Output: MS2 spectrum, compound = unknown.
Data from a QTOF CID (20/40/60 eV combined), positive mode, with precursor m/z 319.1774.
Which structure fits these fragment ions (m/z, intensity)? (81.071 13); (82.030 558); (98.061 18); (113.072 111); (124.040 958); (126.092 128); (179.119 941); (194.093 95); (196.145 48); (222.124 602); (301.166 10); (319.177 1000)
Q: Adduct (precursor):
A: [M+H]+
Q: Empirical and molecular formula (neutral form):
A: C16H22N4O3
Q: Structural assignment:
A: o1c(CC)nnc1CC1CCC(NC(=O)c2c(C)noc2C)C1
